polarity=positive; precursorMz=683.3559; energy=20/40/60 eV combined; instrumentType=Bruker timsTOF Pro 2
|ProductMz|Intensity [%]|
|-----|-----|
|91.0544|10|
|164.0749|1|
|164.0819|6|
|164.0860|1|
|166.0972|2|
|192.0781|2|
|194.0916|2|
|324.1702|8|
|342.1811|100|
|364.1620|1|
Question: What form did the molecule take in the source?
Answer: [2M+H]+
Question: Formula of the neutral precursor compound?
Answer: C19H23N3O3
Question: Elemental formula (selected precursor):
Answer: C38H47N6O6+
Question: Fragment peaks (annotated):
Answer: 342.1811 C19H24N3O3+; 324.1702 C19H22N3O2+; 164.0819 C8H10N3O+; 91.0544 C7H7+
Question: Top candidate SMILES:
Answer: Cn1nc2c(cc1=O)CN(C(=O)C(C)(O)CCc1ccccc1)CC2
Question: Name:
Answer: 6-(2-hydroxy-2-methyl-4-phenylbutanoyl)-2-methyl-2H,3H,5H,6H,7H,8H-pyrido[4,3-c]pyridazin-3-one
